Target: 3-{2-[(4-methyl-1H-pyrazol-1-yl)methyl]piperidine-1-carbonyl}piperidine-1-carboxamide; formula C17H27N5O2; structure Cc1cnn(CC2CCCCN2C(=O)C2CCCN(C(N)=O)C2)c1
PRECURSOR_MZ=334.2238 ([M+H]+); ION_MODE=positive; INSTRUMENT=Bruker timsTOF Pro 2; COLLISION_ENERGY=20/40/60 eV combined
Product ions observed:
dominant (> 30 %):
98.097 [C6H12N+]	166.124 [C10H16NO+]	252.171 [C13H22N3O2+]	334.225 [C17H28N5O2+]
intermediate (5–30 %):
84.081 [C5H10N+]	178.125	180.150 [C10H18N3+]	206.129 [C11H16N3O+]	209.166 [C12H21N2O+]	235.145 [C13H19N2O2+]	291.218 [C16H27N4O+]	317.198 [C17H25N4O2+]
minor (≤ 5 %):
81.070 [C6H9+]	94.066 [C6H8N+]	96.081 [C6H10N+]
CCS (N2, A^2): 174.9
